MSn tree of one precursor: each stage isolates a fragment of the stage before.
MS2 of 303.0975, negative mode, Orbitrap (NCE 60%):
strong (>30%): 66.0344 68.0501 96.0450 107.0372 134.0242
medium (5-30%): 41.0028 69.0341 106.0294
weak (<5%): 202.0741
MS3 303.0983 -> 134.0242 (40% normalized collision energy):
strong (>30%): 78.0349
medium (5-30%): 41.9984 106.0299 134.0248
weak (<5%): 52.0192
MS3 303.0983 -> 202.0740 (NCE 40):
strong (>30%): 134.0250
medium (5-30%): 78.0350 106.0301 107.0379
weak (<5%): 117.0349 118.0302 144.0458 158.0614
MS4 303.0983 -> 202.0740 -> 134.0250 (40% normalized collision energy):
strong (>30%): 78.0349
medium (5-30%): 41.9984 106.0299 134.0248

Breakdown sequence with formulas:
C15H15N2O5- -(C8H11NO3)-> C7H4NO2-
C15H15N2O5- -(C4H5O3)-> C11H10N2O2- -(C4H6N)-> C7H4NO2-
{"adduct": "[M-H]-", "formula": "C15H16N2O5", "smiles": "CCOc1ccc(NC(=O)CCc2ocnc2C(=O)O)cc1"}
